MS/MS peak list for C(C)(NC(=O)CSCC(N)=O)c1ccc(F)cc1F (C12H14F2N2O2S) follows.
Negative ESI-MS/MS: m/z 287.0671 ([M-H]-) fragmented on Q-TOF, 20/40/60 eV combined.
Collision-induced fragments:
Dominant [above 30% of base peak]: m/z 87.9864 [C2H2NOS-],93.0152,95.0255,137.0416,190.0680,208.0242 [C10H7FNOS-],228.0305 [C10H8F2NOS-],233.0737,253.0792
Intermediate [5-30%]: m/z 113.0212 [C6H3F2-],129.0131 [C4H5N2OS-],178.0677 [C10H9FNO-]
CCS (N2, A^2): 162.6
